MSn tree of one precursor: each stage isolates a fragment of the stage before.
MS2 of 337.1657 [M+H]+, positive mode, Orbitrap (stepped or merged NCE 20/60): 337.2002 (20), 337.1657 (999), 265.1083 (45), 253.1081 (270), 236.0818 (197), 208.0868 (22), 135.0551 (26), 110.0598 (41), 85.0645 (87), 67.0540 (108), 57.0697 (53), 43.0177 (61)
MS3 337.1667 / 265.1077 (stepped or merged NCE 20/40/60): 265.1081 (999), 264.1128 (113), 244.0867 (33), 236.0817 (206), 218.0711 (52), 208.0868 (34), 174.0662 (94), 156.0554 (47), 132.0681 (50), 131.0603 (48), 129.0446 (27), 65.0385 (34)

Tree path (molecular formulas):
C19H21N4O2+, minus C4H8O gives C15H13N4O+
Determine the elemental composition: C19H20N4O2. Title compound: GNF-Pf-2034. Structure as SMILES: Oc1cccc(Nc2nc(NCC3CCCO3)c3ccccc3n2)c1.
